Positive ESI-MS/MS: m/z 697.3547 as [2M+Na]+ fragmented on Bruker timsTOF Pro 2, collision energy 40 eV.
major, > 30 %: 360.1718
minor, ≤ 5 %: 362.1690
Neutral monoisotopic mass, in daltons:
337.1824
Q: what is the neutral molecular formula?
C17H27N3O2S
Interpreted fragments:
360.1718 C17H27N3NaO2S+
Propose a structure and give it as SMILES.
CCNC(=O)C1CCCN(C(=O)NC(C)c2cc(C)sc2C)C1
